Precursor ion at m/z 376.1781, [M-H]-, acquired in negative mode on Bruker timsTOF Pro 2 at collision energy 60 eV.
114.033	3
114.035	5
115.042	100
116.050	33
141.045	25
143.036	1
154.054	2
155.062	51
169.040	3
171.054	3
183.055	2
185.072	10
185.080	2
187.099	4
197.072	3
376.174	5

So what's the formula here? C21H23N5O2
Give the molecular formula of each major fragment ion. 187.099 C10H11N4-; 185.072 C11H9N2O-; 169.040 C10H5N2O-; 155.062 C10H7N2-; 141.045 C9H5N2-; 116.050 C8H6N-; 115.042 C8H5N-; 114.035 C8H4N-
Functional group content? amide, benzene ring, indole, morpholine, pyrrolidine, pyrimidine
Structure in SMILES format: O=C(c1ccc2[nH]ccc2c1)N1CCOC(c2ccnc(N3CCCC3)n2)C1
Proper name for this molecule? 5-{2-[2-(pyrrolidin-1-yl)pyrimidin-4-yl]morpholine-4-carbonyl}-1H-indole
